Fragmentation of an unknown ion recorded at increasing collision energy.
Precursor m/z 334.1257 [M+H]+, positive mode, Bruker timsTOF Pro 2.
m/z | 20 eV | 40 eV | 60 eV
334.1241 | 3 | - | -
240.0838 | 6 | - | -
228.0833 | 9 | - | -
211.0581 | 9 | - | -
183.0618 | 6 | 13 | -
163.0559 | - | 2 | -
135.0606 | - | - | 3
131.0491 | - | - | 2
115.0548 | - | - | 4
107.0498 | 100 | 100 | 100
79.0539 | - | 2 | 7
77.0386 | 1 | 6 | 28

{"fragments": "183.0618 C10H9F2O+; 77.0386 C6H5+", "formula": "C18H17F2NO3", "smiles": "O=C(NCc1ccc(O)cc1)C1Cc2ccccc2OC1C(F)F"}
